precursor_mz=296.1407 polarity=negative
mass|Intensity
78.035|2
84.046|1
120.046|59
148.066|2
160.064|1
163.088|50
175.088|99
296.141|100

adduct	[M-H]-
formula	C17H19N3O2
rdbe	10
smiles	CC(NC(=O)CCNC(=O)c1ccccc1)c1ccncc1
instrument	Bruker timsTOF Pro 2
collision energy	20 eV
ccs	173.1
